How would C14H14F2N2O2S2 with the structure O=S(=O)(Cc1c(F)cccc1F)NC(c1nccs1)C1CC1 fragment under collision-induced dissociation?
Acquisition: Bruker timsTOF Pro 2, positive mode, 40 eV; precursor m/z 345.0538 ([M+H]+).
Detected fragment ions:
big peaks (>30%): 138.038 / 136.022 / 123.014. mid-size peaks (5-30%): 127.036 / 98.006. small peaks (<5%): 111.027 / 105.058.
CCS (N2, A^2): 167.8
